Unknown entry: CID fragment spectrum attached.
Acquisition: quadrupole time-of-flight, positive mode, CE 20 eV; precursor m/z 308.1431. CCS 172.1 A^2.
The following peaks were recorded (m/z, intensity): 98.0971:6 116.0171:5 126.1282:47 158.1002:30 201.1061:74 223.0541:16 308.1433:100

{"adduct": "[M+H]+", "formula": "C15H21N3O2S", "smiles": "Cc1occc1-c1nnc(SCCCN2CCCCC2)o1", "name": "1-(3-{[5-(2-methylfuran-3-yl)-1,3,4-oxadiazol-2-yl]sulfanyl}propyl)piperidine"}
